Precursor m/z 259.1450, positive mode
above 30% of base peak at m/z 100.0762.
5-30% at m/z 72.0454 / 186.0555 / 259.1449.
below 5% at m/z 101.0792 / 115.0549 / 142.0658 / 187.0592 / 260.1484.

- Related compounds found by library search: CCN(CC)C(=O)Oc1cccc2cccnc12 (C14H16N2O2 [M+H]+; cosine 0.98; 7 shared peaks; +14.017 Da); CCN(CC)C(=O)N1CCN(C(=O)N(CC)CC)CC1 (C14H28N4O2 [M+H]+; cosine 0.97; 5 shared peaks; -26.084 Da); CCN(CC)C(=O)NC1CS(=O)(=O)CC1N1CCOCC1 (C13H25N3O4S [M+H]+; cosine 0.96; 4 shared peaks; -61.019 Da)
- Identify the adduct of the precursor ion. [M+H]+
- What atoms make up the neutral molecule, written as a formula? C15H18N2O2
- Assigned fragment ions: 186.0555 C11H8NO2+; 100.0762 C5H10NO+; 72.0454 C3H6NO+
- Functional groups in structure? carbamate, benzene ring, pyridine
- Deduced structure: CCN(CC)C(=O)Oc1cccc2ccc(C)nc12
- Instrument: Bruker timsTOF Pro 2
- Collision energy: 20/40/60 eV combined
- Collision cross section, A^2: 157.4
